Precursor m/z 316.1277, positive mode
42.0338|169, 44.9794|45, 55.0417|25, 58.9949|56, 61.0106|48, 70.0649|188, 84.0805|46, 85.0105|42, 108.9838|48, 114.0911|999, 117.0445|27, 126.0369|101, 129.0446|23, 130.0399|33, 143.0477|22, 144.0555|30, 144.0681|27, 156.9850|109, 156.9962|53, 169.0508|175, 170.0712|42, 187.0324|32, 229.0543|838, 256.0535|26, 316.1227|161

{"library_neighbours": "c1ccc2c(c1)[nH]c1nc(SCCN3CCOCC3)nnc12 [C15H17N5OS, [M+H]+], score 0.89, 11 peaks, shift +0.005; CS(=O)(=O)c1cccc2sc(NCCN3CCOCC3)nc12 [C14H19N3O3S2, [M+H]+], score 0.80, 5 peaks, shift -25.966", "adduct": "[M+H]+", "formula": "C14H16F3N3O2", "smiles": "O=C(CNC(=O)c1cccc(C(F)(F)F)c1)NC1CCNC1", "instrument": "Orbitrap ID-X, MSn scans merged into one pseudo-MS2", "collision_energy": "merged NCE 20/30/40/60"}
